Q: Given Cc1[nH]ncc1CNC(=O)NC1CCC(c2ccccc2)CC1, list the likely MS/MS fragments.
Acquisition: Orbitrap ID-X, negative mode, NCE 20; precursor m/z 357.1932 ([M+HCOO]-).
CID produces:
strong (>30%): 44.9977 311.1873
medium (5-30%): 217.1339
